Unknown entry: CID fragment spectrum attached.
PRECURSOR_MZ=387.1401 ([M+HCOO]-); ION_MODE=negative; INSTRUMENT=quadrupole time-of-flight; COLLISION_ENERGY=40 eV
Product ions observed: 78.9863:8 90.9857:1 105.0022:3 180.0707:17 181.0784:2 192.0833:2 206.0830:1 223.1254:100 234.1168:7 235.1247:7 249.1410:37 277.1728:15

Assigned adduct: [M+HCOO]-. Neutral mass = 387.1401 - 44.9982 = 342.1419 Da.
At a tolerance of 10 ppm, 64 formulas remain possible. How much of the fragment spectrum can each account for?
C16H23FN2O3S +1.6 ppm, 100%
C19H22N2O2S +5.0 ppm, 100%
C14H20F2N6S -5.6 ppm, 100%
C9H20F2N8O2S +6.1 ppm, 100%
Coverage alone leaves C16H23FN2O3S and C19H22N2O2S tied. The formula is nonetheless C16H23FN2O3S (+1.6 ppm, RDBE 6).
Subformula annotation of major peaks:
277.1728 C16H22FN2O-, loss of CH2O4S
249.1410 C14H18FN2O-, loss of C3H6O4S
235.1247 C13H16FN2O-, loss of C4H8O4S
223.1254 C12H16FN2O-, loss of C5H8O4S
78.9863 CH3O2S-, loss of C16H21FN2O3
Fragmentation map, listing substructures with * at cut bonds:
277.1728 *CCN(CC*)CC(=O)NC(c1ccc(F)cc1)C(C)C
223.1254 *N(*)CC(=O)NC(c1ccc(F)cc1)C(C)C
Candidate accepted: C1CS(=O)(=O)CCN1CC(=O)NC(c1ccc(F)cc1)C(C)C, C16H23FN2O3S.
Without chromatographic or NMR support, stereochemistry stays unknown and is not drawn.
